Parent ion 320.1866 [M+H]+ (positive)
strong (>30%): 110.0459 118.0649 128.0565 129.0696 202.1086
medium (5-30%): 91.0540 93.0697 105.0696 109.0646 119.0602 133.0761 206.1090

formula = C19H21N5
groups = benzene ring
smiles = Cc1ccc(C2CC(c3cccc(C)c3)n3nc(N)nc3N2)cc1
instrument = Orbitrap ID-X
collision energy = 60% (normalized)
